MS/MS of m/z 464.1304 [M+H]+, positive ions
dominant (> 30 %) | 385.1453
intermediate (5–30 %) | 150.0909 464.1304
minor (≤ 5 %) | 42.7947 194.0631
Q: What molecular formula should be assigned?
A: C21H25N3O5S2
Q: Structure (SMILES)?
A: COc1ccc(N(C(C)C(=O)NN=Cc2ccc(OC3CSC3)cc2)S(C)(=O)=O)cc1
Q: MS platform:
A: Orbitrap ID-X
Q: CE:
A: 15% (normalized)
